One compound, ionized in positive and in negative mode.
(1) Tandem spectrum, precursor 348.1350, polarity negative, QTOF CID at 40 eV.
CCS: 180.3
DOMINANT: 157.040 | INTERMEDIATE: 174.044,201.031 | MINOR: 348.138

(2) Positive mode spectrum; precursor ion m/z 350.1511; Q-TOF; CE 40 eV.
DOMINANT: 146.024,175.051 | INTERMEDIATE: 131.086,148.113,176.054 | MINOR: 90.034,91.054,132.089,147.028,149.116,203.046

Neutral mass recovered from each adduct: 349.1423 from 348.1350 as [M-H]-; 349.1438 from 350.1511 as [M+H]+.
1. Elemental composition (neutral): C20H19N3O3
2. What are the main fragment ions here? from the [M-H]- precursor, 201.031 C10H5N2O3-, 174.044 C9H6N2O2-, 157.040 C9H5N2O-
3. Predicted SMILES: c1ccc2c(=O)n(CC(=O)N3CCc4ccccc4C3C)c(=O)[nH]c2c1
